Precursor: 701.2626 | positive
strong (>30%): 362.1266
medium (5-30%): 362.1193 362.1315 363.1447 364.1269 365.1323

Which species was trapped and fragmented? [2M+Na]+
Monoisotopic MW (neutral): 339.1383
Formula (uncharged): C19H18FN3O2
Proposed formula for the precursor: C38H36F2N6NaO4+
Instrument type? Bruker timsTOF Pro 2
Which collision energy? 40 eV
Collision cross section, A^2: 266.7
